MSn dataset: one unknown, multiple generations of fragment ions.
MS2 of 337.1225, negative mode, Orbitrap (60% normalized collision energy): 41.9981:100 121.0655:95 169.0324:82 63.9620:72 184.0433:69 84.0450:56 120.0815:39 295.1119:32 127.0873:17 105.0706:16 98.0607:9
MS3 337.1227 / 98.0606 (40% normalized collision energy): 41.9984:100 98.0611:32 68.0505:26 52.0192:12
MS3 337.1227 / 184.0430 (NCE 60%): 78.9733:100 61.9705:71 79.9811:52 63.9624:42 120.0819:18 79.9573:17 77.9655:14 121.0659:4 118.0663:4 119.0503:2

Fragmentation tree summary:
C16H21N2O4S-, minus C11H13NO3S gives C5H8NO-
C16H21N2O4S-, minus C8H11NO2 gives C8H10NO2S-
ADDUCT	[M-H]-
FORMULA	C16H22N2O4S
SMILES	CC(=O)N1CCCC(C(=O)NS(=O)(=O)c2ccc(C)c(C)c2)C1
